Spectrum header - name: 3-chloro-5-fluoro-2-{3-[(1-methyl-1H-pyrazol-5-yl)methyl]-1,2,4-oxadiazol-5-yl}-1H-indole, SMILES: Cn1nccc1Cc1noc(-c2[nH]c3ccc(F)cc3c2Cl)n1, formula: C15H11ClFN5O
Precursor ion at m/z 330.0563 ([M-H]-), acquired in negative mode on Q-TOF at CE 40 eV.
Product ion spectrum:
81.045 2
135.067 9
166.994 100
192.997 56
200.026 6
207.002 4
208.992 71
222.059 4
234.995 15
330.056 2
CCS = 174.3
